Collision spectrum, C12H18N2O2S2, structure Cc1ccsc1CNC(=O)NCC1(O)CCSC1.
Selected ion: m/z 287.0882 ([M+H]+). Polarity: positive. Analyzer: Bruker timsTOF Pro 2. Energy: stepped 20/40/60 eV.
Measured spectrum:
> 65.0386=24 C5H5+
> 77.0384=37
> 78.0459=30
> 85.0106=20 C4H5S+
> 99.0265=366 C5H7S+
> 111.0266=999 C6H7S+
> 113.0215=53
> 116.0528=74 C5H10NS+
> 134.0639=127 C5H12NOS+
> 160.0422=24 C6H10NO2S+
> 171.0587=77 C7H11N2OS+
> 189.0695=71 C7H13N2O2S+
> 269.0774=62 C12H17N2OS2+
> 287.0857=22
